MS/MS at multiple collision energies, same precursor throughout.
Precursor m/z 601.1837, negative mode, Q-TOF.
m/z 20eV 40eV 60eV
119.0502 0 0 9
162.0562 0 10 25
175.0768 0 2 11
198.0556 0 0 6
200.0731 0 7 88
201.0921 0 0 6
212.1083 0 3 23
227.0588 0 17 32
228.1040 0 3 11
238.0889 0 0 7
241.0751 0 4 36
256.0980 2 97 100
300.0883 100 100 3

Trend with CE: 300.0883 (C16H14NO5-) dominant early, 256.0980 (C15H14NO3-) dominant late.
How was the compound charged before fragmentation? [2M-H]-
What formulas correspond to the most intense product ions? 300.0883 C16H14NO5-, 256.0980 C15H14NO3-, 228.1040 C14H14NO2-, 212.1083 C14H14NO-, 200.0731 C12H10NO2-, 162.0562 C9H8NO2-
Which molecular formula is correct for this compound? C16H15NO5
Compound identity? 5-{[(2,3-dihydro-1-benzofuran-5-yl)formamido]methyl}-2-methylfuran-3-carboxylic acid
Report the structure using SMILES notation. Cc1oc(CNC(=O)c2ccc3c(c2)CCO3)cc1C(=O)O
